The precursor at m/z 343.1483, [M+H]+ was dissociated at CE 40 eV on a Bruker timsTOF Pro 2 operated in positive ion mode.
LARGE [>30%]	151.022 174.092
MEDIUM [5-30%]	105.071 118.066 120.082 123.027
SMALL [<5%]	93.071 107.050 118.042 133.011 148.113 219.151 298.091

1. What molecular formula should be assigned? C19H22N2O2S
2. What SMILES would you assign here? c1ccc(CNC(=O)C2CSc3ccccc3O2)c(CN(C)C)c1
